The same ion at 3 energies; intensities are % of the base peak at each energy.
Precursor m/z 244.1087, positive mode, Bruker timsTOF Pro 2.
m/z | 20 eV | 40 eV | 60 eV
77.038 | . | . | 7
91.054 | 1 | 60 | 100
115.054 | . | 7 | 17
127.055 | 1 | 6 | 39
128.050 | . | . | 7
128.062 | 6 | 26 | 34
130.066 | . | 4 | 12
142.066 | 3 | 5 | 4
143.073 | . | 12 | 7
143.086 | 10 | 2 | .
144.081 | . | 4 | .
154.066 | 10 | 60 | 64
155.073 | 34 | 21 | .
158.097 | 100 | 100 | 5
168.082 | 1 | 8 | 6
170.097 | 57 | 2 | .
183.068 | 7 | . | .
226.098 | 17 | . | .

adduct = [M+H]+
fragments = 226.098 C13H12N3O+; 91.054 C7H7+
formula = C13H13N3O2
name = 5-cyclopropyl-1-(4-methylphenyl)-1H-1,2,3-triazole-4-carboxylic acid
smiles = Cc1ccc(-n2nnc(C(=O)O)c2C2CC2)cc1
